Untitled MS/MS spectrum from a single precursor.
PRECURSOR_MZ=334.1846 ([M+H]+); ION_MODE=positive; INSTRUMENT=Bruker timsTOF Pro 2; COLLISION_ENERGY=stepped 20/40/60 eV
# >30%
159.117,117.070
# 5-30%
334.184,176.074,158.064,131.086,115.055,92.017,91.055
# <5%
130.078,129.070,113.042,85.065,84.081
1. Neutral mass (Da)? 333.1763
2. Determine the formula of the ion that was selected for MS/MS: C19H28NO2S+
3. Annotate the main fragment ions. 176.074 C7H14NO2S+, 159.117 C12H15+, 131.086 C10H11+, 117.070 C9H9+, 92.017 C2H6NOS+
4. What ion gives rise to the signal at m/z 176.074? C7H14NO2S+
5. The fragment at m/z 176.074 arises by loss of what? C12H14
6. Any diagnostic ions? 91.055 = benzyl/tropylium
7. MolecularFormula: C19H27NO2S
8. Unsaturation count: 7
9. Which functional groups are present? amide, thioether, benzene ring
10. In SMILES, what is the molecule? C1OCC1(C)CSCC(=O)NC(C)c1ccc2c(c1)CCCC2
